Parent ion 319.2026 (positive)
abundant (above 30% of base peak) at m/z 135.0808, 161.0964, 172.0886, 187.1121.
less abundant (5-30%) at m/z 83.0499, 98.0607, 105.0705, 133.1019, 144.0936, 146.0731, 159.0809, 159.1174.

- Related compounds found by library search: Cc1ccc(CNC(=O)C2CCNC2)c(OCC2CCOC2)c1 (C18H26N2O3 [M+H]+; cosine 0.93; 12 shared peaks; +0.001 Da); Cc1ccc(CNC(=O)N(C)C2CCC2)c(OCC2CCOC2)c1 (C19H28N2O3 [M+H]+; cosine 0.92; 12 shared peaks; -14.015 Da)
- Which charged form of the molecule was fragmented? [M+H]+
- Give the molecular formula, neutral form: C18H26N2O3
- Which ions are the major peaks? 172.0886 C12H12O+; 161.0964 C11H13O+; 135.0808 C9H11O+
- Structure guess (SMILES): Cc1ccc(CNC(=O)N(C)C2CC2)c(OCC2CCOC2)c1
- MS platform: Bruker timsTOF Pro 2
- CE: 40 eV
- CCS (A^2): 173.7
